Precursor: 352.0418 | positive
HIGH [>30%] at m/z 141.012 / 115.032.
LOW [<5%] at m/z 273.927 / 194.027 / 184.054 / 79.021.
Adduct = [M+H]+
Formula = C14H13N3O4S2
Class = Benzothiazines
Smiles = Cc1cnc(NC(=O)C2=C(O)c3ccccc3S(=O)(=O)N2C)s1
Name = meloxicam
Instrument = Orbitrap ID-X
Collision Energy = NCE 30%
